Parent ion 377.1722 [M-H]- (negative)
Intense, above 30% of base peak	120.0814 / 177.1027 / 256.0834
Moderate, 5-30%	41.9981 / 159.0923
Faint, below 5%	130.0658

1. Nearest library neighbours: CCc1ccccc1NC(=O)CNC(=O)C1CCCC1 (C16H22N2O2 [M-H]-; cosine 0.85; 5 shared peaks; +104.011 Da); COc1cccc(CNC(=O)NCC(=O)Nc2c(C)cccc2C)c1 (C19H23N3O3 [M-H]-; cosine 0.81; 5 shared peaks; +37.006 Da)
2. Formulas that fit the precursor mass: C18H32FO3PS (+0.3 ppm), C20H22N6O2 (-2.5 ppm), C11H24FN10O2P (-2.8 ppm), C21H31O2PS (+3.3 ppm); 41 CHNOPSFCl formulas within 5 ppm
3. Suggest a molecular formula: C20H22N6O2
4. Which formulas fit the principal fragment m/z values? 256.0834 C12H10N5O2-, 177.1027 C10H13N2O-, 159.0923 C10H11N2-, 130.0658 C9H8N-, 120.0814 C8H10N-, 41.9981 CNO-
5. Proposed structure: Cc1cccc(C)c1NC(=O)CNC(=O)NCc1ccnc(-n2ccnc2)c1
6. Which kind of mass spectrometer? Orbitrap ID-X
7. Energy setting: NCE 15/20/60 merged
